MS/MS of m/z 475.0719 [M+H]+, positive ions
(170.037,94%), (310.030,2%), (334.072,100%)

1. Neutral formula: C22H19ClN2O6S
2. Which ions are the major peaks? 170.037 C8H9ClNO+
3. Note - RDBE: 14
4. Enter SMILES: O1COc2cc(NC(=O)CN(c3cc(Cl)ccc3OC)S(=O)(=O)c3ccccc3)ccc21
5. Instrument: Orbitrap ID-X
6. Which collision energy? 20% (normalized)
